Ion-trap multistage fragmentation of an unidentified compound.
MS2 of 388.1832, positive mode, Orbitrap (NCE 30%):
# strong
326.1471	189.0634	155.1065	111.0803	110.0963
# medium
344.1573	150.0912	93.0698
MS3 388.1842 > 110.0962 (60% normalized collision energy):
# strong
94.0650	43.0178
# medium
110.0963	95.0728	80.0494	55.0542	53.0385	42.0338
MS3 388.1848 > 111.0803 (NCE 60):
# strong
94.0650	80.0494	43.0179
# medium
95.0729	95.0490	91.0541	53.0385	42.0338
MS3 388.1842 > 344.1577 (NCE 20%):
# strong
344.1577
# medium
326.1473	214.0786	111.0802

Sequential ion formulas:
C18H25F3N3O3+ -(C11H13F3N2O3)-> C7H12N+
C18H25F3N3O3+ -(C11H14F3N3O2)-> C7H11O+
C18H25F3N3O3+ -(C2H4O)-> C16H21F3N3O2+
Precursor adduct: [M+H]+
Determine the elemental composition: C18H24F3N3O3
Proposed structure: CC1(C2CCCN(C(=O)Cn3nc(C(F)(F)F)c4c3CCC4)C2)OCCO1
